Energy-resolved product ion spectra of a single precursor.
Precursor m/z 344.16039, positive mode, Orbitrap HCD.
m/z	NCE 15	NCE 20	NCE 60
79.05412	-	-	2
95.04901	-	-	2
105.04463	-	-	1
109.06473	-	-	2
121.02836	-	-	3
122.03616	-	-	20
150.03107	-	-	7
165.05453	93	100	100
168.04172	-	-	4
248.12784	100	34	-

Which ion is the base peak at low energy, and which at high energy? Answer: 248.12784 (C14H18NO3+) and 165.05453 (C9H9O3+), respectively.
1. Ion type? [M+H]+
2. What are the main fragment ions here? 248.12784 C14H18NO3+, 165.05453 C9H9O3+, 122.03616 C7H6O2+
3. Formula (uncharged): C18H21N3O4
4. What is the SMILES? O(C)c1c(OC)cccc1C(=O)N1CCCC(Oc2cccnn2)C1
